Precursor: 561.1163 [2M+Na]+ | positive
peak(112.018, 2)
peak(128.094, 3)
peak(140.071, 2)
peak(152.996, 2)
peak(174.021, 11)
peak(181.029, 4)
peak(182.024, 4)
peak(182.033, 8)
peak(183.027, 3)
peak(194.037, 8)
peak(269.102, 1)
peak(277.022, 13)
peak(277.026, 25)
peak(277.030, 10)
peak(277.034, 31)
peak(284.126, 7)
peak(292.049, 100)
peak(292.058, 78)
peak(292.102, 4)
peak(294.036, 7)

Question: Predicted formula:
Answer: C11H12FN3O2S
Question: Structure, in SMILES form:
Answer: CS(=O)c1nncn1CCOc1ccc(F)cc1
Question: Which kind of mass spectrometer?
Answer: Bruker timsTOF Pro 2
Question: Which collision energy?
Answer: 60 eV
Question: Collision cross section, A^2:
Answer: 222.2
